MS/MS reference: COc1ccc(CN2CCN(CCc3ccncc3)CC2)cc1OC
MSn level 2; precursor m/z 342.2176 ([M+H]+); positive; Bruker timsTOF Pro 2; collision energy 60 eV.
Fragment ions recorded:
Intense: 107.050,151.076
Moderate: 79.055,90.047,91.055,105.034,106.042,135.045
CCS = 191.1
